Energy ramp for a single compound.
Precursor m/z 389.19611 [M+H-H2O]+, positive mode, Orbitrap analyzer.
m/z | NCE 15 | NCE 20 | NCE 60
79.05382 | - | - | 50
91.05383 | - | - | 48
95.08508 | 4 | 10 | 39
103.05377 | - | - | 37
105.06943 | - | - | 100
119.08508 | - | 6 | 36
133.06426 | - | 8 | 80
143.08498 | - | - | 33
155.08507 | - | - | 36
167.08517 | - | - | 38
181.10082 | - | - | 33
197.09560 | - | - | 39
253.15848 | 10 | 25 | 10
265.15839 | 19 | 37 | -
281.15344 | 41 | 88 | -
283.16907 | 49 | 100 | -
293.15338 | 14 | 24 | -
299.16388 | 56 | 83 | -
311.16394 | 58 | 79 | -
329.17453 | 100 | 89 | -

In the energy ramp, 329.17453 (C20H25O4+) starts as the base peak and 105.06943 (C8H9+) ends as it.
Composition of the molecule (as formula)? C22H30O7
Likely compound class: Lipids and lipid-like molecules / Prenol lipids
Which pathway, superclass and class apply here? Terpenoids; Diterpenoids
Annotation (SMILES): OC1C2CCC3C45COC(O)(C(O)C4C(C)(C)CCC5OC(C)=O)C13C(=O)C2=C
Name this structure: Lasiokaurin
